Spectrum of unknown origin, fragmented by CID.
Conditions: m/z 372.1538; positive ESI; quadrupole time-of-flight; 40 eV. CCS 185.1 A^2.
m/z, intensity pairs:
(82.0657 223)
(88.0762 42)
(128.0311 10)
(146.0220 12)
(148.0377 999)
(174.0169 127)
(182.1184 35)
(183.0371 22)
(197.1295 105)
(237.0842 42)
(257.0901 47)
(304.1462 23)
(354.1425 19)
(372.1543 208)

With [M+H]+ as the ion type, we get M = 372.1538 - 1.0073 = 371.1465.
80 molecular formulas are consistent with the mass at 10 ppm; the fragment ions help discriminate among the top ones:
C12H18FN9O4 -0.1 ppm, 100%
C18H24F2NO3P +0.9 ppm, 100%
C17H20F3N3O3 +2.3 ppm, 100%
Fragments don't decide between C17H20F3N3O3 and C12H18FN9O4 here. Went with C17H20F3N3O3 (+2.3 ppm, RDBE 8).
With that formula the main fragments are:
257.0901 C12H12F3N2O+, loss of C5H9NO2
174.0169 C7H3F3NO+, loss of C10H18N2O2
148.0377 C6H5F3N+, loss of C11H16N2O3
88.0762 C4H10NO+, loss of C13H11F3N2O2
82.0657 C5H8N+, loss of C12H13F3N2O3
Fragment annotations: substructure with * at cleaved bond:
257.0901 *C1CCN(C(=O)c2ccncc2C(F)(F)F)CC1
174.0169 *C(=O)c1ccncc1C(F)(F)F
148.0377 *c1ccncc1C(F)(F)F
88.0762 *N1CCOCC1
Record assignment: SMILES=O=C(c1ccncc1C(F)(F)F)N1CCC(C(=O)N2CCOCC2)CC1; formula=C17H20F3N3O3
